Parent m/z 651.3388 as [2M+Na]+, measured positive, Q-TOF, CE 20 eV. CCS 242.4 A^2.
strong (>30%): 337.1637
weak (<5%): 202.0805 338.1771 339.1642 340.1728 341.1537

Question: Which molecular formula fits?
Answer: C17H22N4O2
Question: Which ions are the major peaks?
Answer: 337.1637 C17H22N4NaO2+
